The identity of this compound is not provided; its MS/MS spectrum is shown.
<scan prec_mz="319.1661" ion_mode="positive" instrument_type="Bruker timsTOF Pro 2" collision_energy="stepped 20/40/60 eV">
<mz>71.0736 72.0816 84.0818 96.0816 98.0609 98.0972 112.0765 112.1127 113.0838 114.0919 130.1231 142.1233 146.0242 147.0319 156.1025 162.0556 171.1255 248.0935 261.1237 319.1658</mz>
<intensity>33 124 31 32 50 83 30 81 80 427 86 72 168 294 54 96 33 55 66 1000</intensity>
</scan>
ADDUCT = [M+H]+
FORMULA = C17H22N2O4
SMILES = COc1cc(C#N)ccc1OCC(=O)N1CC(C)(C)OCC1C
